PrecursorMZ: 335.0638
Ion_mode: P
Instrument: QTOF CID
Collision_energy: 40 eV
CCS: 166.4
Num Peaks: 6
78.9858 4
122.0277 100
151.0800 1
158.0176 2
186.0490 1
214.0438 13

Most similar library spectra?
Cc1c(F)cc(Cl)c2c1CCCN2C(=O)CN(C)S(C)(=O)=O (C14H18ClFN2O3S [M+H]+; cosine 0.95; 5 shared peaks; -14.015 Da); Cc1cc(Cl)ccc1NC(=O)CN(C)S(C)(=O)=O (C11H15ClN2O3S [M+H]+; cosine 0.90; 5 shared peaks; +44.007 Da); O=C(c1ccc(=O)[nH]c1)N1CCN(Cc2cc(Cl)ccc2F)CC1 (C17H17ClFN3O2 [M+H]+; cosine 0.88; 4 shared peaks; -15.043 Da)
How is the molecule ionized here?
[M+H]+
Formula:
C13H16ClFN2O3S
Determine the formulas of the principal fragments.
214.0438 C10H10ClFNO+, 122.0277 C3H8NO2S+, 78.9858 CH3O2S+
Determine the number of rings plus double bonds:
6
Substructure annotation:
amide; sulfonamide; benzene ring; aryl fluoride; aryl chloride
Proposed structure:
CN(CC(=O)N1CCCc2ccc(F)c(Cl)c21)S(C)(=O)=O
